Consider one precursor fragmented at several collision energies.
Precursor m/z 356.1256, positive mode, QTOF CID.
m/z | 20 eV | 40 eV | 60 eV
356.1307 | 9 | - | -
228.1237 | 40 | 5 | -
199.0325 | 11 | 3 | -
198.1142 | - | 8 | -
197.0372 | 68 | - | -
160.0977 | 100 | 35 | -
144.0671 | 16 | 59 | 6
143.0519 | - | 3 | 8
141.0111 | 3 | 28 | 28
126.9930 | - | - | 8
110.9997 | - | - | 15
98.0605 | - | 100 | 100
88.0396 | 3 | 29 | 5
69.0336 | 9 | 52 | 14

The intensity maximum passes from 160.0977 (C7H14NO3+) at low energy to 98.0605 (C5H8NO+) at high energy.
1. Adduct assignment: [M+H]+
2. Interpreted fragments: 228.1237 C11H18NO4+, 197.0372 C10H10ClO2+, 160.0977 C7H14NO3+, 144.0671 C6H10NO3+, 141.0111 C7H6ClO+, 110.9997 C6H4Cl+, 98.0605 C5H8NO+, 88.0396 C3H6NO2+
3. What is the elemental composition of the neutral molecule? C17H22ClNO5
4. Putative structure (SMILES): O=C(O)CN(C(=O)CCCOc1ccccc1Cl)C1CCOCC1
